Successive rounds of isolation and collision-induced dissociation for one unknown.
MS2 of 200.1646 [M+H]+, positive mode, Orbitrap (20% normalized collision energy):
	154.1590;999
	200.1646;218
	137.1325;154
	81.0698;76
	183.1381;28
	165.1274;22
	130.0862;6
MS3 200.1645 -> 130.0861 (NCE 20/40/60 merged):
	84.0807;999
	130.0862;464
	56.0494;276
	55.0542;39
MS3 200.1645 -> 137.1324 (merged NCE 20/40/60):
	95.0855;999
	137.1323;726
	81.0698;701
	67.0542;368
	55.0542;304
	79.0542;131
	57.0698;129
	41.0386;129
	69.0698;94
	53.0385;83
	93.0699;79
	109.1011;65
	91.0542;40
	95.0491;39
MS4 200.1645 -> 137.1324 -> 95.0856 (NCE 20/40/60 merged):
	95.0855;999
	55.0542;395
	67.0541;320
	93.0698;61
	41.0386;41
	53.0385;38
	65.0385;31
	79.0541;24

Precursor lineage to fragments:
C11H22NO2+ -(C5H10)-> C6H12NO2+
C11H22NO2+ -(CH5NO2)-> C10H17+ -(C3H6)-> C7H11+
Molecular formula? C11H21NO2
Proposed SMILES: CC1CCC(C(C)C)C(N)(C(=O)O)C1
